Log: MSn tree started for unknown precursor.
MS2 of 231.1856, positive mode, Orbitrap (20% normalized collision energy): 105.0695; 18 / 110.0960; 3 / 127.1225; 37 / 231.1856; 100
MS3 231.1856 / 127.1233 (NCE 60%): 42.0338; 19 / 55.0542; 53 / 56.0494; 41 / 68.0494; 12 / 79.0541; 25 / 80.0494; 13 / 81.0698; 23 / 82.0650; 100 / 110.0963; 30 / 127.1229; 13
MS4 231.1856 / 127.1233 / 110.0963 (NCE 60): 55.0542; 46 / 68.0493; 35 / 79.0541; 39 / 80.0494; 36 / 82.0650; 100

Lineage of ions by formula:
C15H23N2+, minus C8H8 gives C7H15N2+, minus H3N gives C7H12N+
Q: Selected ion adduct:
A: [M+H]+
Q: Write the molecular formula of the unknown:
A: C15H22N2
Q: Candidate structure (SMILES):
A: CC(NC1CN2CCC1CC2)c1ccccc1
Q: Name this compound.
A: (R)-N-((S)-1-phenylethyl)quinuclidin-3-amine
